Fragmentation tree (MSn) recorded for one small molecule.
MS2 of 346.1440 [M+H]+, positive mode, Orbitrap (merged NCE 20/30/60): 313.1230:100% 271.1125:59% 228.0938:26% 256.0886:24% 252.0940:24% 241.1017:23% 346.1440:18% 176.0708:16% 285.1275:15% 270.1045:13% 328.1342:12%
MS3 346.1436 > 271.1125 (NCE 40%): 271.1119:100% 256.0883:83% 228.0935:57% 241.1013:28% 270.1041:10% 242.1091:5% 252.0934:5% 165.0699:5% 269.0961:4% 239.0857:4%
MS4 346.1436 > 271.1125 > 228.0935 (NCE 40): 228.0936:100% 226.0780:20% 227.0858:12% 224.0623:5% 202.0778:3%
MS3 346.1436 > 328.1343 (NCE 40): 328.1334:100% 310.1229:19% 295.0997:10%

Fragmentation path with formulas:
C22H20NO3+ -(C2H5NO2)-> C20H15O+ -(C2H3O)-> C18H12+
C22H20NO3+ -(H2O)-> C22H18NO2+
FORMULA: C22H19NO3
NAME: HDAC8-IN-1
SMILES: COc1ccc(C=CC(=O)NO)c(-c2ccc(-c3ccccc3)cc2)c1
